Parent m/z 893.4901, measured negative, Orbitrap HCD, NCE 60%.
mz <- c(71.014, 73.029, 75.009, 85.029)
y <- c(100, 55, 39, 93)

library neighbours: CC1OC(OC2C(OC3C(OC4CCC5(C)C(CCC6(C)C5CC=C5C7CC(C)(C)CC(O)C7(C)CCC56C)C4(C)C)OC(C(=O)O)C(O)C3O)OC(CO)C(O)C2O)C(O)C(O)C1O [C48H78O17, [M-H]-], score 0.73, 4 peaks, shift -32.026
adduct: [M-H]-
formula: C47H74O16
class: Terpene glycosides
smiles: CC1OC(OC2C(O)C(C(=O)O)OC(OC3CCC4(C)C(CCC5(C)C4C=CC4=C6CC(C)(C)CC(O)C6(C)CCC45C)C3(C)C)C2OC2OCC(O)C(O)C2O)C(O)C(O)C1O
name: challenge-149
